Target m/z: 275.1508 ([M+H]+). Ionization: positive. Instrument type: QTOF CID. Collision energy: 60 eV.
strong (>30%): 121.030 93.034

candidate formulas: C9H21F3N4S (-1.4 ppm), C14H18N4O2 (+2.0 ppm), C14H26OS2 (+3.7 ppm), C8H20F2N4O4 (-6.3 ppm); 12 CHNOPSFCl formulas within 10 ppm
formula: C14H18N4O2
fragments: 121.030 C7H5O2+; 93.034 C6H5O+
groups: amide; benzene ring
smiles: c1nc(CN(C)C(=O)c2ccc(OCC)cc2)n(C)n1
name: 4-ethoxy-N-methyl-N-[(1-methyl-1H-1,2,4-triazol-5-yl)methyl]benzamide
